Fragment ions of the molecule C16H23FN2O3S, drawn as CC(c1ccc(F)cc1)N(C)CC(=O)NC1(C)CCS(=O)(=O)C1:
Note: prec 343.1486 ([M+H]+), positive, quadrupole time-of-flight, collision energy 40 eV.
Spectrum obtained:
77.039:46[C6H5+] 103.055:326[C8H7+] 123.061:999[C8H8F+] 150.059:41[C5H12NO2S+] 221.095:23[C8H17N2O3S+]
CCS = 177.7
